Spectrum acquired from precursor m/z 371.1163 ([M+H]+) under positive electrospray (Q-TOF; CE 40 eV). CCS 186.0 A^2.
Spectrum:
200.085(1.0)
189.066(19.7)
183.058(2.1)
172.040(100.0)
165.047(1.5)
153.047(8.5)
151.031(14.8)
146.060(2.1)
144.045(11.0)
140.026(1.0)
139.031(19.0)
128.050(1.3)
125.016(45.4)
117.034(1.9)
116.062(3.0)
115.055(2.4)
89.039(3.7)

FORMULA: C20H19ClN2O3
SMILES: COCCC(NC(=O)c1c[nH]c(=O)c2ccccc12)c1ccc(Cl)cc1
